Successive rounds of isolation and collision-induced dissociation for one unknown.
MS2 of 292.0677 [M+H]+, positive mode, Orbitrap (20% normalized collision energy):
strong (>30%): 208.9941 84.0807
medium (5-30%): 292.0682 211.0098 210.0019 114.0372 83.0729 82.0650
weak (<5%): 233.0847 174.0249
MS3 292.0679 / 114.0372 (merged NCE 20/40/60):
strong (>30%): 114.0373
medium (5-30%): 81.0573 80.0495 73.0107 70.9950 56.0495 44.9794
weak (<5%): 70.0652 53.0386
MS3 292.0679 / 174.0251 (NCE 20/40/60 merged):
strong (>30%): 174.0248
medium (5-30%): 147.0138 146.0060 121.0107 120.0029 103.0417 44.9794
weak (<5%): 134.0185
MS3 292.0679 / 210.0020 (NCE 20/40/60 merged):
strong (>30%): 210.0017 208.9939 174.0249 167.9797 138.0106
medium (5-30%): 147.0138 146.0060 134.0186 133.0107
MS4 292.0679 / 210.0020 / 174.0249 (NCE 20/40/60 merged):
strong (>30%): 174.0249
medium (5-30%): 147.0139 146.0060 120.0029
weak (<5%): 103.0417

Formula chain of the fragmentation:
C14H15ClN3S+, minus C5H9ClN gives C9H6N2S+
C14H15ClN3S+, minus C5H8N gives C9H7ClN2S+, minus ClH gives C9H6N2S+
{"formula": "C14H14ClN3S", "class": "Thiazoles", "smiles": "Clc1ccc(-c2csc(NN=C3CCCC3)n2)cc1", "name": "CPTH2"}
